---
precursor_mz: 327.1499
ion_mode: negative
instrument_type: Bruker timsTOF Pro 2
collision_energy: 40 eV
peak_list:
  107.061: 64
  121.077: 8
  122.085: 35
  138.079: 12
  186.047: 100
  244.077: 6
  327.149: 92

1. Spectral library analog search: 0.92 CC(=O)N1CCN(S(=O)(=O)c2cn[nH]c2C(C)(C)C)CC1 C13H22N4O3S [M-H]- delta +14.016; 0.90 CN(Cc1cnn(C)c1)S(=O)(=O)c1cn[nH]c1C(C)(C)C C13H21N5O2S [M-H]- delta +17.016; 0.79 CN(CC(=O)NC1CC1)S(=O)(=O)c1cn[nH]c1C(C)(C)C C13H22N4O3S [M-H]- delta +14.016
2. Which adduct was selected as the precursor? [M-H]-
3. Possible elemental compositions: C14H24N4O3S (+0.8 ppm), C22H20N2O (-1.2 ppm), C16H25ClN2O3 (+5.5 ppm), C15H25N2O4P (+6.0 ppm); 41 CHNOPSFCl formulas within 10 ppm
4. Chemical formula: C14H24N4O3S
5. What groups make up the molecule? amide; sulfonamide; piperidine; pyrazole
6. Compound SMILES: CC(=O)NC1CCCN(S(=O)(=O)c2cn[nH]c2C(C)(C)C)C1
7. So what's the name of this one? N-{1-[(5-tert-butyl-1H-pyrazol-4-yl)sulfonyl]piperidin-3-yl}acetamide
